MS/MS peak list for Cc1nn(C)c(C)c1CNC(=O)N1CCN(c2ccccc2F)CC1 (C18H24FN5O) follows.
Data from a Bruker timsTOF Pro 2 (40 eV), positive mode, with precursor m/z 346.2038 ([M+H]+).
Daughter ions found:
mz 109.0767 abund 37; mz 111.0922 abund 449 <C6H11N2+>; mz 123.0923 abund 999; mz 138.0719 abund 61 <C8H9FN+>; mz 166.0980 abund 597 <C8H12N3O+>; mz 181.1141 abund 54 <C10H14FN2+>; mz 207.0934 abund 78 <C11H12FN2O+>
